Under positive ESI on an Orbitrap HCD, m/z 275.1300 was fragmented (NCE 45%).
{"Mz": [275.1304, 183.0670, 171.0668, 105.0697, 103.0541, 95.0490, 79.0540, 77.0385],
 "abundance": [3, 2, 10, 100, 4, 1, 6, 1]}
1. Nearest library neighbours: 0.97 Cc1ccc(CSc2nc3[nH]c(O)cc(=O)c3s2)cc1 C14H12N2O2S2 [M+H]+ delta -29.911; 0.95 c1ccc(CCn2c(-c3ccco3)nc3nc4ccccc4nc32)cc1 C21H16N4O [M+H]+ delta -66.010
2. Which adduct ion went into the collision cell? [M+H]+
3. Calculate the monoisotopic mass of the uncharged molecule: 274.1218
4. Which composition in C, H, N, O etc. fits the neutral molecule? C17H14N4
5. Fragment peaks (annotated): 171.0668 C9H7N4+, 105.0697 C8H9+, 79.0540 C6H7+
6. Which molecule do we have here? Senexin A
7. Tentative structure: N#Cc1ccc2ncnc(NCCc3ccccc3)c2c1
